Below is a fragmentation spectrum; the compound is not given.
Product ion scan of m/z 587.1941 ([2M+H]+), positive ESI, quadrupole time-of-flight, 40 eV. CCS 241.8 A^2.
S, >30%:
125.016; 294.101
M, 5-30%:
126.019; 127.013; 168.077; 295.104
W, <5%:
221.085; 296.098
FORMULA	C14H16ClN3O2
GROUPS	lactam, tertiary amine, benzene ring, piperazine, aryl chloride
SMILES	c1(CN2CCN3C(=O)C(=O)NCC3C2)ccc(Cl)cc1
